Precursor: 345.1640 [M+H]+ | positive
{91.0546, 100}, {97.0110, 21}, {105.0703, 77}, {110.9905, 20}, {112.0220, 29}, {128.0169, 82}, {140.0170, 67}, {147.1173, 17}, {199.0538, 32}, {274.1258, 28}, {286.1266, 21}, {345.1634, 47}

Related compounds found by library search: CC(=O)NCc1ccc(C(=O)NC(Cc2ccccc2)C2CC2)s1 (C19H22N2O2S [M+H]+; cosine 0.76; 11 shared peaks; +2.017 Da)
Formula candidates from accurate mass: C12H24N8S2 (+0.5 ppm), C19H24N2O2S (+2.5 ppm), C16H28ClF3S (+4.3 ppm), C14H25ClN6S (+5.0 ppm), C13H29ClN2O4S (+8.9 ppm); 63 CHNOPSFCl formulas within 10 ppm
What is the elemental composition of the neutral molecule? C19H24N2O2S
Q: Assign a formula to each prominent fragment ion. 199.0538 C8H11N2O2S+, 140.0170 C6H6NOS+, 128.0169 C5H6NOS+, 112.0220 C5H6NS+, 105.0703 C8H9+
Give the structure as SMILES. CC(=O)NCc1ccc(C(=O)NC(C)C(C)(C)c2ccccc2)s1
Annotated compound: 5-(acetamidomethyl)-N-(3-methyl-3-phenylbutan-2-yl)thiophene-2-carboxamide
Instrument: Bruker timsTOF Pro 2
Which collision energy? 20/40/60 eV combined
CCS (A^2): 184.2
